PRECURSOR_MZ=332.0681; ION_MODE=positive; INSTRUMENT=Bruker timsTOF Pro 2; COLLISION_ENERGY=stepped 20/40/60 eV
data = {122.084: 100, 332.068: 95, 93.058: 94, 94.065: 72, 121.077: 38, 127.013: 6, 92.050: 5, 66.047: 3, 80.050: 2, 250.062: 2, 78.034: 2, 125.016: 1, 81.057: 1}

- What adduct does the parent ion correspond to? [M+H]+
- What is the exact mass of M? 331.0602
- Neutral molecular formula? C13H12F3N3O2S
- What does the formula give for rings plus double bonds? 8
- functional_groups: aniline nitrogen; sulfonamide; pyridine; trifluoromethyl
- Which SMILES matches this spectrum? c1ccc(N(C)S(=O)(=O)c2ccc(C(F)(F)F)nc2)nc1C
